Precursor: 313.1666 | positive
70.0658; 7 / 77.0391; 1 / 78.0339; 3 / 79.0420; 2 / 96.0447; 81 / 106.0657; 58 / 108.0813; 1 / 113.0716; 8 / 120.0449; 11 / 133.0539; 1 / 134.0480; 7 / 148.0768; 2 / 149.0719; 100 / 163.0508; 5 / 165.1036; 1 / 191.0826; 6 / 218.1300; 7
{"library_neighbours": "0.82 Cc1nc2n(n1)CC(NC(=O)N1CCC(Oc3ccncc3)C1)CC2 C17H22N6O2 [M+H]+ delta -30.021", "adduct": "[M+H]+", "neutral_mass": "312.1586", "formula": "C17H20N4O2", "fragments": "218.1300 C12H16N3O+; 149.0719 C8H9N2O+; 134.0480 C7H6N2O+; 120.0449 C7H6NO+; 113.0716 C5H9N2O+; 106.0657 C7H8N+; 96.0447 C5H6NO+; 70.0658 C4H8N+", "smiles": "CC(NC(=O)N1CCC(Oc2cccnc2)C1)c1cccnc1", "instrument": "Bruker timsTOF Pro 2", "collision_energy": "40 eV", "ccs": "166.8"}
